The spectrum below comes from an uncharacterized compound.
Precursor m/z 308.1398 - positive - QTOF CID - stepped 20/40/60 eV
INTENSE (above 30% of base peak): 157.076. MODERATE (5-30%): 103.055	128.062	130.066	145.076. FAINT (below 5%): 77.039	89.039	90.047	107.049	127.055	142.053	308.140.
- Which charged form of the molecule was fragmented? [M+H]+
- Molecular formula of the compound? C18H17N3O2
- Which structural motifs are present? amide; phenol; benzene ring; pyrazole
- Proposed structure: O=C(Cc1ccccc1O)NCc1ccc(-n2cccn2)cc1
